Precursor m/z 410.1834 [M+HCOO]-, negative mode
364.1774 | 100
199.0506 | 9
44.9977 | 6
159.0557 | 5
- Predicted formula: C20H23N5O2
- In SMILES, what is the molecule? C(C(=O)N1CCCC(c2cc(C)[nH]n2)C1)n1cc(C(N)=O)c2ccccc21
- MS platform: Orbitrap ID-X
- Which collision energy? NCE 20%
